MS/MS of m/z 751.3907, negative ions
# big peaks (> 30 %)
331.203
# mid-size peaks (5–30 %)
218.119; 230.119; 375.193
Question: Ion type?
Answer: [2M-H]-
Question: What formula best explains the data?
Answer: C20H28N2O5
Question: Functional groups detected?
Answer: carboxylic acid, amide, methoxy, benzene ring, piperidine
Question: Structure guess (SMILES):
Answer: C(=O)(NC(C(=O)O)c1ccc(OC)cc1)C1CCCN(C(=O)C(C)(C)C)C1
Question: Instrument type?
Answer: Bruker timsTOF Pro 2
Question: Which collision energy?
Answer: 40 eV
Question: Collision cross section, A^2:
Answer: 279.7
